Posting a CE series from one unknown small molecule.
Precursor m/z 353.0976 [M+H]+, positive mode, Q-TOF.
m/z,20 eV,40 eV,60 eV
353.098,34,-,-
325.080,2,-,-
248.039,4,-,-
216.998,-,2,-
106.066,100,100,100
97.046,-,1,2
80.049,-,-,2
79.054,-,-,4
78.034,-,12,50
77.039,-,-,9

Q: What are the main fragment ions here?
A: 78.034 C5H4N+
Q: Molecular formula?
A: C16H17FN2O4S
Q: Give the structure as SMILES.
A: c1ccnc(C(C)N(C)S(=O)(=O)c2cc(C)cc(C(=O)O)c2F)c1
Q: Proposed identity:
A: 2-fluoro-5-methyl-3-{methyl[1-(pyridin-2-yl)ethyl]sulfamoyl}benzoic acid
